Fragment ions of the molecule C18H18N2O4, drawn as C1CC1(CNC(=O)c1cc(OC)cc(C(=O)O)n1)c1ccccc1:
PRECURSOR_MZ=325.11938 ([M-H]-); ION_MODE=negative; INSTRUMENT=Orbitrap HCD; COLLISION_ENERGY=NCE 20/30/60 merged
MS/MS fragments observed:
**intense (30-100%)** 281.12896
**moderate (5-30%)** 325.11876; 94.02932; 93.02148; 76.01873
**faint (0-5%)** 298.09531; 266.10547; 172.07622; 96.00857; 65.99800
